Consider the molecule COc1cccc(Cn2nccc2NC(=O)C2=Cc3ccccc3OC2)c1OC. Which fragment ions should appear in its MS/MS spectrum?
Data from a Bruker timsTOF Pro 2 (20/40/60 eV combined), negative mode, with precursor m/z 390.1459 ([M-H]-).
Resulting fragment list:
Tall, above 30% of base peak: 131.050 [C9H7O-] 390.146 [C22H20N3O4-]
Medium, 5-30%: 224.048 [C12H6N3O2-] 254.094 [C14H12N3O2-] 360.100 [C20H14N3O4-]
Short, below 5%: 130.042 [C7H4N3-] 181.041 [C11H5N2O-] 238.063 [C13H8N3O2-] 239.070 347.141 [C21H19N2O3-]
